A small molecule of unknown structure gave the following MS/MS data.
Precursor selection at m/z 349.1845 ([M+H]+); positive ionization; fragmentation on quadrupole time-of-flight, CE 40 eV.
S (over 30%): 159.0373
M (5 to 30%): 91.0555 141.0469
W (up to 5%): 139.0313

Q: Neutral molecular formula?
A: C18H22F2N4O
Q: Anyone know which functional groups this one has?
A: amide, tertiary amine, benzene ring, piperazine, pyrazole
Q: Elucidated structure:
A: CC1CN(Cc2ccccc2)CCN1C(=O)c1cnn(C)c1C(F)F
Q: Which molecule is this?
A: (2R)-4-benzyl-1-[5-(difluoromethyl)-1-methyl-1H-pyrazole-4-carbonyl]-2-methylpiperazine
